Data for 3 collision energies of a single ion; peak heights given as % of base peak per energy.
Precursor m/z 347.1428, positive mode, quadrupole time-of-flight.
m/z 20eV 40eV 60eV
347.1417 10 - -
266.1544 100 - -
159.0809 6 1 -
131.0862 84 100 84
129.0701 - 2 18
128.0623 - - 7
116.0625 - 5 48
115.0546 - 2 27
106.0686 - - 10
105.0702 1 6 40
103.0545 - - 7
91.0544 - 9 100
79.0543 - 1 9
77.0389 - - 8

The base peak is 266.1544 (C18H20NO+) when the collision energy is low and 91.0544 (C7H7+) when it is high.
ADDUCT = [M+H]+
FRAGMENTS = 266.1544 C18H20NO+; 131.0862 C10H11+; 129.0701 C10H9+; 116.0625 C9H8+; 115.0546 C9H7+; 105.0702 C8H9+; 91.0544 C7H7+
FORMULA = C18H22N2O3S
SMILES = Cc1ccc(CC(C)C(=O)Nc2cccc(CS(N)(=O)=O)c2)cc1
